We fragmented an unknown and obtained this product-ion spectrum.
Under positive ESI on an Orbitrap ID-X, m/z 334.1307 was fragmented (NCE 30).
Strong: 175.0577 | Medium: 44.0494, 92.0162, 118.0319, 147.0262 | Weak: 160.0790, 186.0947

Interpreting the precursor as [M+H]+ gives M = 334.1307 - 1.0073, i.e. 333.1234 Da.
There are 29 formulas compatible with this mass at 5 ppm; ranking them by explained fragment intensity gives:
C18H23NOS2 +4.0 ppm, 100%
C10H19N7O4S +4.5 ppm, 100%
C10H19F4N5OS -3.7 ppm, 95%
Fragments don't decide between C18H23NOS2 and C10H19N7O4S here. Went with C18H23NOS2 (+4.0 ppm, RDBE 8).
The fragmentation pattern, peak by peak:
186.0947 C9H16NOS+, loss of C9H8S
175.0577 C11H11S+, loss of C7H13NOS
160.0790 C7H14NOS+, loss of C11H10S
147.0262 C9H7S+, loss of C9H17NOS
118.0319 C4H8NOS+, loss of C14H16S
92.0162 C2H6NOS+, loss of C16H18S
44.0494 C2H6N+, loss of C16H18OS2
Structure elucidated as CC(Cc1csc2ccccc12)NC(=O)CSC1CCCC1; its formula is C18H23NOS2.
Note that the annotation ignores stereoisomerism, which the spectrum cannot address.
